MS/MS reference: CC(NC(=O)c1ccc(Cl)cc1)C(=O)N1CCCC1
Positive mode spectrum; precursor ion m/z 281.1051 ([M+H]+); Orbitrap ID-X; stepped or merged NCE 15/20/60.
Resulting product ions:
210.032 11 C10H9ClNO2+
182.037 18 C9H9ClNO+
138.994 65 C7H4ClO+
129.010 6
98.096 3 C6H12N+
72.081 100 C4H10N+
